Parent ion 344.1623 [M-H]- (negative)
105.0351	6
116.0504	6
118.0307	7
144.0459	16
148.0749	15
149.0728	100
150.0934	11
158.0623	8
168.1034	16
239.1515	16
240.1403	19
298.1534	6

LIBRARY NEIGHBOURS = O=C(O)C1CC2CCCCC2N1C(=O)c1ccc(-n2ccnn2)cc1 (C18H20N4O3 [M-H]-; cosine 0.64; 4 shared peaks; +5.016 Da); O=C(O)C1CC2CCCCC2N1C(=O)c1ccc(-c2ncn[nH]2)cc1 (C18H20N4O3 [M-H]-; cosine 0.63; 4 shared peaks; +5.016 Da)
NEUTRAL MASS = 345.1689
CANDIDATE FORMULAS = C11H29ClN5O3P (-0.2 ppm), C18H23N3O4 (+2.1 ppm), C16H28FN3S2 (-3.7 ppm), C11H20FN9O3 (+6.6 ppm); 48 CHNOPSFCl formulas within 10 ppm
FORMULA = C18H23N3O4
SMILES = c1cc(CNC(N)=O)ccc1C(=O)N1C(C(=O)O)CC2CCCCC21
INSTRUMENT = Bruker timsTOF Pro 2
COLLISION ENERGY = 60 eV
CCS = 179.6
